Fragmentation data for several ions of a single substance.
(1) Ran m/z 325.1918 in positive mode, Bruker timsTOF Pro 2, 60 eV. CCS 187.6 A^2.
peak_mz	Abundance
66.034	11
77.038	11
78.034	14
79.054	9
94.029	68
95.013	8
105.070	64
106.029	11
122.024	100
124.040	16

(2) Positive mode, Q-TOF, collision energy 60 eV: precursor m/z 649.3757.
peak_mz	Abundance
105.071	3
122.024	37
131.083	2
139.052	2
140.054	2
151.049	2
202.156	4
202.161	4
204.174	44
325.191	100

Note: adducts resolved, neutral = 324.1845 from 325.1918 as [M+H]+; 324.1842 from 649.3757 as [2M+H]+.
Q: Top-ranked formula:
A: C20H24N2O2
Q: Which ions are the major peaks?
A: from the [2M+H]+ precursor, 325.191 C20H25N2O2+, 204.174 C14H22N+, 122.024 C6H4NO2+
Q: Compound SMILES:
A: Cc1ccc(CCC2CCN(C(=O)c3ccc(O)nc3)CC2)cc1
Q: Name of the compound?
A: 5-{4-[2-(4-methylphenyl)ethyl]piperidine-1-carbonyl}pyridin-2-ol
